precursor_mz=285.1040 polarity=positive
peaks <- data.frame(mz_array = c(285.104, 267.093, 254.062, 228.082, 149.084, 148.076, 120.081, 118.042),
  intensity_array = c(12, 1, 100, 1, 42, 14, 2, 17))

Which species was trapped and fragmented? [M+H]+
Which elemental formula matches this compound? C16H13FN2O2
What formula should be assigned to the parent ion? C16H14FN2O2+
Structural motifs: amide, nitrile, benzene ring, aryl fluoride
Structure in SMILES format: C(Oc1cccc(F)c1C#N)c1ccc(C(=O)NC)cc1
Which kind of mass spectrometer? Bruker timsTOF Pro 2
Which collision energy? 20 eV
Collision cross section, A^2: 158.5
